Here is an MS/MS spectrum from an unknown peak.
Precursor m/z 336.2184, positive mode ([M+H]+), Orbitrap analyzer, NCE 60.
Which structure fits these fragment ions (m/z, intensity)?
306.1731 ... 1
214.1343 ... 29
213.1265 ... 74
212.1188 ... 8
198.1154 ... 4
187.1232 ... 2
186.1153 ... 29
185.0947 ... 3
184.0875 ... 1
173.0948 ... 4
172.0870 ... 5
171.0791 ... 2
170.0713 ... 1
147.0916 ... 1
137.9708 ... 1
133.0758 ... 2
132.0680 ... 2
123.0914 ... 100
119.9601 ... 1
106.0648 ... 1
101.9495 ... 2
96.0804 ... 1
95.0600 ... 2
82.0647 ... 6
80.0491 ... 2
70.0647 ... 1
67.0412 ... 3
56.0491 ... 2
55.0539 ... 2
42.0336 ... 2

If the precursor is [M+H]+, then M = 336.2184 - 1.0073 = 335.2111 Da.
Even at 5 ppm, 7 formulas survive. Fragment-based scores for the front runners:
C20H25N5 +0.4 ppm, 99%
C12H26F5N5 +0.9 ppm, 40%
C12H29N7O2S +2.3 ppm, 81%
C17H26FN5O -3.0 ppm, 95%
Most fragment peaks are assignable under C20H25N5, so it is kept (+0.4 ppm, RDBE 11).
Main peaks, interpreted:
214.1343 C13H16N3+, loss of C7H10N2
213.1265 C13H15N3+, loss of C7H11N2
212.1188 C13H14N3+, loss of C7H12N2
198.1154 C13H14N2+, loss of C7H12N3
186.1153 C12H14N2+, loss of C8H12N3
172.0870 C10H10N3+, loss of C10H16N2
123.0914 C7H11N2+, loss of C13H15N3
Portions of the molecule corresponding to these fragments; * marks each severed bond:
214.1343 *c1ccc(NC(C)c2cc(C)n(C)n2)cc1
212.1188 *Nc1ccc(-c2cn3c(n2)CCCC3)cc1
198.1154 *c1ccc(-c2cn3c(n2)CCCC3)cc1
123.0914 *C(C)c1cc(C)n(C)n1
Annotation: Cc1cc(C(C)Nc2ccc(-c3cn4c(n3)CCCC4)cc2)nn1C, C20H25N5
The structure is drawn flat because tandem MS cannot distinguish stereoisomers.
